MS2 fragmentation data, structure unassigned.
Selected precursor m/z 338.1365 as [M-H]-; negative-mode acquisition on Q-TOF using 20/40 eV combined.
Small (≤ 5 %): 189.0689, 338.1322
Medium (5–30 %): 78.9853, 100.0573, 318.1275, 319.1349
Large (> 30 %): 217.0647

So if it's [M-H]-, the molecule itself is 338.1365 + 1.0073 = 339.1438 Da.
Only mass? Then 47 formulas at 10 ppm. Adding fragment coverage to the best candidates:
C13H23F2N3O3S +2.8 ppm, 100%
C16H19F6N +4.7 ppm, 87%
C14H16F3N7 +5.4 ppm, 87%
Assigning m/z 78.9853 as CH3O2S- works for C13H23F2N3O3S; the same peak has no subformula in C16H19F6N.
Fragment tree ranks C13H23F2N3O3S first (+2.8 ppm, RDBE 3).
Going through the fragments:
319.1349 C13H22FN3O3S-, loss of F
318.1275 C13H21FN3O3S-, loss of hydrogen fluoride (FH)
217.0647 C8H13N2O3S-, loss of C5H9F2N
100.0573 C5H7FN-, loss of C8H15FN2O3S
78.9853 CH3O2S-, loss of C12H19F2N3O
Name: (2S)-2-(difluoromethyl)-N-[(1-methanesulfonylpiperidin-4-yl)methyl]pyrrolidine-1-carboxamide; Formula: C13H23F2N3O3S; SMILES: CS(=O)(=O)N1CCC(CNC(=O)N2CCCC2C(F)F)CC1
